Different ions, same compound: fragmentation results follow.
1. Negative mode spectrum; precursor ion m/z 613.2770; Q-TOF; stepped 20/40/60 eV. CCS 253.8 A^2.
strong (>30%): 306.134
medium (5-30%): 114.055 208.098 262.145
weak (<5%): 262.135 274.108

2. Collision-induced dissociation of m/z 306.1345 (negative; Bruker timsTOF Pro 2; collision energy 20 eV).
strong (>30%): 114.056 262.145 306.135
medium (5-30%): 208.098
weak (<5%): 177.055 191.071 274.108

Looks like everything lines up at 307.1421 from 613.2770 as [2M-H]-, 307.1418 from 306.1345 as [M-H]- neutral.
Formula	C16H21NO5
Fragments	from the [M-H]- precursor, 262.145 C15H20NO3-, 208.098 C11H14NO3-, 114.056 C5H8NO2-
Smiles	COc1cc(CCC(=O)N2CCC(C(=O)O)C2)cc(OC)c1
